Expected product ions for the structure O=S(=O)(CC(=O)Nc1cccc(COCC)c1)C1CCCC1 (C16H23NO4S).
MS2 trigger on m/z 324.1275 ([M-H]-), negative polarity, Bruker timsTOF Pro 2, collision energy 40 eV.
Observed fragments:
63.963,8 "O2S-" | 78.986,100 "CH3O2S-" | 103.958,5 "C2O3S-" | 106.067,3 "C7H8N-"
147.048,12 "C6H11O2S-" | 150.092,14 "C9H12NO-" | 173.027,27 "C7H9O3S-"
CCS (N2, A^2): 182.2
